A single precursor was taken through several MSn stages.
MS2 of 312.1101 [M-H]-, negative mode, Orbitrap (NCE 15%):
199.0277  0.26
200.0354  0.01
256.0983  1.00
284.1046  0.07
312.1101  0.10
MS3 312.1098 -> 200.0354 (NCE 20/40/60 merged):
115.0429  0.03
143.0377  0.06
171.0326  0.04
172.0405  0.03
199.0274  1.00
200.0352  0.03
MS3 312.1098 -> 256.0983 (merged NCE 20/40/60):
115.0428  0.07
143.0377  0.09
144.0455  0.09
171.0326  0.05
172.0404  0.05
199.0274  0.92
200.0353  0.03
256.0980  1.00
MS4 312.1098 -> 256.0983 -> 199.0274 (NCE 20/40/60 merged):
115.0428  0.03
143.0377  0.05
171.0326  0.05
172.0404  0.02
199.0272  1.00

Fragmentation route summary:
C15H14N5O3- -(C4H8N4)-> C11H6NO3-
{"formula": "C15H15N5O3", "smiles": "CCCCn1c(=O)c(C(=O)c2nn[nH]n2)c(O)c2ccccc21", "name": "1-butyl-4-hydroxy-3-(1H-tetraazol-5-ylcarbonyl)-2(1H)-quinolinone"}
